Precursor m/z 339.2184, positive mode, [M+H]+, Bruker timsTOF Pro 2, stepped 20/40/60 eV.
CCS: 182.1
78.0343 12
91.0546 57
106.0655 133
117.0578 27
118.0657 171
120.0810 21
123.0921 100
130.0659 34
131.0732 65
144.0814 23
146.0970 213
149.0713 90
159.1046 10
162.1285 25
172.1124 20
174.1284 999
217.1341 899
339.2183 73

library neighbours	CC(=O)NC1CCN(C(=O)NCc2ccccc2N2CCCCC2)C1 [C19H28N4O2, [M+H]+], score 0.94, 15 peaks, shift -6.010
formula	C20H26N4O
diagnostic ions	91.0546 = benzyl/tropylium
rdbe	10
groups	aniline nitrogen; urea; benzene ring; pyridine; piperidine
name	1-{[2-(piperidin-1-yl)phenyl]methyl}-3-[2-(pyridin-2-yl)ethyl]urea
smiles	O=C(NCCc1ccccn1)NCc1ccccc1N1CCCCC1
